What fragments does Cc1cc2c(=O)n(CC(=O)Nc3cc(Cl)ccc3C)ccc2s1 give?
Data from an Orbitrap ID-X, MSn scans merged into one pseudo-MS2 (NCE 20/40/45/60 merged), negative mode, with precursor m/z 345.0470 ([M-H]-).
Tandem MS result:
HIGH: 161.0242 117.0347 [C8H5O-] 164.0173 [C8H6NOS-]
MID: 345.0457 [C17H14ClN2O2S-] 41.0031 [C2HO-] 144.0453 [C9H6NO-] 178.0329 [C9H8NOS-]
LOW: 41.9983 [CNO-]
